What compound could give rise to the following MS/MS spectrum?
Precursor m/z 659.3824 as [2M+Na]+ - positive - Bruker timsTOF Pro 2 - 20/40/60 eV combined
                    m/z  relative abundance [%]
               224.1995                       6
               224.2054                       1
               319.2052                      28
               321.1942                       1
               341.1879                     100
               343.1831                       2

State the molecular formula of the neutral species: C15H30N2O3S. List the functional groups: tertiary amine; sulfonamide; piperidine. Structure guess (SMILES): C1COCCC1CCCCN1CCCC(NS(C)(=O)=O)C1.
